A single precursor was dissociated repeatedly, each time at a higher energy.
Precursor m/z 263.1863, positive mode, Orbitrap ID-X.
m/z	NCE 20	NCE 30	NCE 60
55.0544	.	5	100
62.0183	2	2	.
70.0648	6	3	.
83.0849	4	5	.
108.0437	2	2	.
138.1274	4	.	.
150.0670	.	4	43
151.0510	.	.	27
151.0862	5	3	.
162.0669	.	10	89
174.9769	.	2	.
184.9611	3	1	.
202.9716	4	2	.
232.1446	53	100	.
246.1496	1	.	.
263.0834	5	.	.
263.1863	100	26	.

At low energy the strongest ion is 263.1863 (C14H23N4O+), but at high energy 55.0544 (C4H7+) outgrows it.
Question: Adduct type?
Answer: [M+H]+
Question: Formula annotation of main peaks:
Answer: 232.1446 C13H18N3O+; 162.0669 C8H8N3O+; 55.0544 C4H7+
Question: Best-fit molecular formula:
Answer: C14H22N4O
Question: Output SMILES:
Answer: CNC(=O)Nc1cnc(N2CCCCC2C)c(C)c1
